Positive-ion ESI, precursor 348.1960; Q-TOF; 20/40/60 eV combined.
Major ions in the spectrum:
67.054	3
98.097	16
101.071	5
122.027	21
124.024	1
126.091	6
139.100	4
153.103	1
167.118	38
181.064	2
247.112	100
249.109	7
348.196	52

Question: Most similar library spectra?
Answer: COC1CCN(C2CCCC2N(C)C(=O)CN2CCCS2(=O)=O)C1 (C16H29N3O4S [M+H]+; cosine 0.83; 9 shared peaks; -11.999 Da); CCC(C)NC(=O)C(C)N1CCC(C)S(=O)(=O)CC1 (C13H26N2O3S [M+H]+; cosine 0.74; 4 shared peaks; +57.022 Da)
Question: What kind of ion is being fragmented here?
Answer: [M+H]+
Question: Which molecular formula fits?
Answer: C15H29N3O4S
Question: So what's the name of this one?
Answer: N-[(1R,2S)-2-(3-methoxypyrrolidin-1-yl)cyclopentyl]-N-methyl-2-(N-methylmethanesulfonamido)acetamide
Question: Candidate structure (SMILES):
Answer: COC1CCN(C2CCCC2N(C)C(=O)CN(C)S(C)(=O)=O)C1
